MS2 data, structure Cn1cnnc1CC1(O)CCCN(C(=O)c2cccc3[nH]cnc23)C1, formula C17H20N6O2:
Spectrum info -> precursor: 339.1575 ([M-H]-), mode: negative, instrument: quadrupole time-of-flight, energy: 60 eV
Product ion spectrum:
**s [> 30 %]** 81.0338 [C5H5O-], 116.0383 [C7H4N2-], 117.0460 [C7H5N2-]
**m [5–30 %]** 115.0299 [C7H3N2-], 242.0930 [C13H12N3O2-]
**w [≤ 5 %]** 96.0572 [C4H6N3-], 142.0392, 224.0820 [C13H10N3O-]
CCS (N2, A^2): 177.6
